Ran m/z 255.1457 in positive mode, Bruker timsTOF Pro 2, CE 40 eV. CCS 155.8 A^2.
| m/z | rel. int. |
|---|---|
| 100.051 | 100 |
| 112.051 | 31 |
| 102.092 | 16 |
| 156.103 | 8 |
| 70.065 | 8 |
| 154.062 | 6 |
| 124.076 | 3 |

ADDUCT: [M+H]+
FORMULA: C11H18N4O3
SMILES: COC1CCN(C(=O)CCn2ncn(C)c2=O)C1
